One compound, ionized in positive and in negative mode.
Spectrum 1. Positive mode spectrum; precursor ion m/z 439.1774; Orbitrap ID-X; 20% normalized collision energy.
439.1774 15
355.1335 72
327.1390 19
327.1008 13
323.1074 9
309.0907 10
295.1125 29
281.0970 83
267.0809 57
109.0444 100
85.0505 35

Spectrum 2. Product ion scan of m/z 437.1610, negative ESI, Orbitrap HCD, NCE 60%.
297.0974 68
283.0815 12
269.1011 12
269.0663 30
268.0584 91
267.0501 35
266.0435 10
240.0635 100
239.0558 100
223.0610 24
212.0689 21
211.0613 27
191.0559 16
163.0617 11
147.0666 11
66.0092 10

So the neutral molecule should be 438.1701 from 439.1774 as [M+H]+, 438.1683 from 437.1610 as [M-H]-.
Question: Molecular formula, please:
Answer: C23H23FN4O4
Question: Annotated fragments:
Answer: from the [M-H]- precursor, 297.0974 C15H13N4O3-; 283.0815 C14H11N4O3-; 269.0663 C13H9N4O3-; 211.0613 C11H7N4O-; 191.0559 C8H7N4O2-
Question: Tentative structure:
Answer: CCOc1cc(C2C(C(=O)OC)=C(C)Nc3ncnn32)ccc1OCc1ccccc1F
